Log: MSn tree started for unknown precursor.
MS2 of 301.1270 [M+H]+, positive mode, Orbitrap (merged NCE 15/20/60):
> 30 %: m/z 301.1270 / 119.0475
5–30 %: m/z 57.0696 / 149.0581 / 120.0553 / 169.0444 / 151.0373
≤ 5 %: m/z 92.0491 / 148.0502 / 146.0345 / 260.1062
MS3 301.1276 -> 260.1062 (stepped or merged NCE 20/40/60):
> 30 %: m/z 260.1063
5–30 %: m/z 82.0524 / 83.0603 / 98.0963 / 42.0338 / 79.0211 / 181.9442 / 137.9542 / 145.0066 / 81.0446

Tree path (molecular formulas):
C13H16F3N4O+ -(F2H3)-> C13H13FN4O+
Write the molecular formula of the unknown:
C13H15F3N4O
Assigned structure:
CC(C)(C)C(NC(=O)c1ccnc2[nH]ncc12)C(F)(F)F
